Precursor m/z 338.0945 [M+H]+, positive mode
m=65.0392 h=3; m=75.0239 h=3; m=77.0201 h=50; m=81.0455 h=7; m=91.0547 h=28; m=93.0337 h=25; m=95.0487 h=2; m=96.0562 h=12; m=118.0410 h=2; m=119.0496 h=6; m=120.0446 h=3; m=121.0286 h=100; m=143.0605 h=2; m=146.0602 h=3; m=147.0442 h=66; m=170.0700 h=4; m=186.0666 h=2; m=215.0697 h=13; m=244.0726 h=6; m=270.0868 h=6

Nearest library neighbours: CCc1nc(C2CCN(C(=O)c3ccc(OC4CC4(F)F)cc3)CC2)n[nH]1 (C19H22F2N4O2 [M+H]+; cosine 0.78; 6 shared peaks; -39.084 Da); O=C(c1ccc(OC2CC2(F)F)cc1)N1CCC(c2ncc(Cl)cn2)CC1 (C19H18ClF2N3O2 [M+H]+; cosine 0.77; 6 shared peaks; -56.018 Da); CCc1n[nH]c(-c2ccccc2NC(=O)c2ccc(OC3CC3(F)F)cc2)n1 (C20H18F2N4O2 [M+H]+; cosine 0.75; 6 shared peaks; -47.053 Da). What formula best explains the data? C15H13F2N3O4. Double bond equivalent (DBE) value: 10. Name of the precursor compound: 2-{3-[4-(2,2-difluorocyclopropoxy)benzamido]-1H-pyrazol-1-yl}acetic acid. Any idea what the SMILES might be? O=C(O)Cn1ccc(NC(=O)c2ccc(OC3CC3(F)F)cc2)n1. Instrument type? Bruker timsTOF Pro 2. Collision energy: 60 eV. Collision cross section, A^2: 182.6.
